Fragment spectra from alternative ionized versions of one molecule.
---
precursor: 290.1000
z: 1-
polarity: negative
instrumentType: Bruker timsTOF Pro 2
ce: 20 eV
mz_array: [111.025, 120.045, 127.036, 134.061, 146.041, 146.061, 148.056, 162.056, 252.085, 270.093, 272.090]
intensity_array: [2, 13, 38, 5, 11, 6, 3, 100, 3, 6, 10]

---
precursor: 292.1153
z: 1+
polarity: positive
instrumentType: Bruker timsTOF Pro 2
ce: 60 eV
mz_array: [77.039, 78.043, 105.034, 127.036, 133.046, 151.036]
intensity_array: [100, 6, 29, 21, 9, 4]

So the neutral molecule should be 291.1073 from 290.1000 as [M-H]-, 291.1080 from 292.1153 as [M+H]+.
1. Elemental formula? C16H15F2NO2
2. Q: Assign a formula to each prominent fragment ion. from the [M-H]- precursor, 272.090 C16H12F2NO-, 162.056 C9H8NO2-, 146.041 C9H5FN-, 127.036 C7H5F2-, 120.045 C7H6NO-
3. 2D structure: C(c1ccc(F)cc1F)C(O)CNC(=O)c1ccccc1
